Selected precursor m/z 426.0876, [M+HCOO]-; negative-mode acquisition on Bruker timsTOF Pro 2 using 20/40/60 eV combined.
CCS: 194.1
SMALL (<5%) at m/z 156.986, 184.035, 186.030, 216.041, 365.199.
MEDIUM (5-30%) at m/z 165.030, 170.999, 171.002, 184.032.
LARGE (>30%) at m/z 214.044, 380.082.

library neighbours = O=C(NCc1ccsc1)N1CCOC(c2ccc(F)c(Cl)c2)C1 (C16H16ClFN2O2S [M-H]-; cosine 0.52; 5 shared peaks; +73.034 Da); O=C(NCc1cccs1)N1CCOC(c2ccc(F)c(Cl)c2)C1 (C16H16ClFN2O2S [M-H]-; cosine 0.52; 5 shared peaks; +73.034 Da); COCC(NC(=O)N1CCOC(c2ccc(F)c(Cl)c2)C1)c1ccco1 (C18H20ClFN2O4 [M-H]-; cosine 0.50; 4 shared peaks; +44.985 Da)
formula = C17H17ClFN3O4
name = N-[(5-carbamoylfuran-2-yl)methyl]-2-(3-chloro-4-fluorophenyl)morpholine-4-carboxamide
smiles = NC(=O)c1ccc(CNC(=O)N2CCOC(c3ccc(F)c(Cl)c3)C2)o1
